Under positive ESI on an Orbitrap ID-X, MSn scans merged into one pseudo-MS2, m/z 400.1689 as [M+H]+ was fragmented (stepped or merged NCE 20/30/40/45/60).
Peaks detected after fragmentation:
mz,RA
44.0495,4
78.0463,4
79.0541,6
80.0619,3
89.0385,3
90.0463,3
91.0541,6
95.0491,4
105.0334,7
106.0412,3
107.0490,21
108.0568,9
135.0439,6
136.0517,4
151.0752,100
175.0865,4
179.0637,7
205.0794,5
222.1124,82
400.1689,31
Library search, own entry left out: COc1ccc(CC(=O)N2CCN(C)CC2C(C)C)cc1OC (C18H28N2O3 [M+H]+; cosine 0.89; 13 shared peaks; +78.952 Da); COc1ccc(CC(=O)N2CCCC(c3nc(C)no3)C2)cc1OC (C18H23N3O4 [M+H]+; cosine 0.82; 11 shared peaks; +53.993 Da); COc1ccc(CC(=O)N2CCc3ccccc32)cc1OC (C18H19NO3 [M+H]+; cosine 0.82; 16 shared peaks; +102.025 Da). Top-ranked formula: C21H25N3O3S. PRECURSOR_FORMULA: C21H26N3O3S+. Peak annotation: 222.1124 C12H16NO3+, 179.0637 C9H11N2S+, 151.0752 C9H11O2+, 108.0568 C7H8O+, 107.0490 C7H7O+. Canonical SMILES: COc1ccc(CC(=O)NCCn2nc(C)c(-c3ccsc3)c2C)cc1OC.
